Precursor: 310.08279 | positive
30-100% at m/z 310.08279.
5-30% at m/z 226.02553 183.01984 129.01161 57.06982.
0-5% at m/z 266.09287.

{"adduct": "[M+H]+", "formula": "C11H14F3N3O2S", "fragments": "226.02553 C6H7F3N3OS+, 183.01984 C5H6F3N2S+, 129.01161 C4H5N2OS+, 57.06982 C4H9+", "diagnostic_ions": "57.06982 = butyl cation", "smiles": "CC(C)(C)C(=O)NC1(C(F)(F)F)N=C2SCCN2C1=O", "instrument": "Orbitrap ID-X", "collision_energy": "NCE 20%"}
